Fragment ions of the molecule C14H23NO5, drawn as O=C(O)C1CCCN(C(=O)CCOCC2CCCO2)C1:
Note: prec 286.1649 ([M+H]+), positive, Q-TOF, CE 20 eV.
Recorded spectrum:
strong (>30%): 130.087 [C6H12NO2+] 184.098 [C9H14NO3+] 202.108 [C9H16NO4+] 286.166 [C14H24NO5+]
medium (5-30%): 85.066 [C5H9O+] 112.077 [C6H10NO+] 166.087 [C9H12NO2+]
weak (<5%): 128.071 [C6H10NO2+]
Ion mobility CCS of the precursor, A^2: 163.8
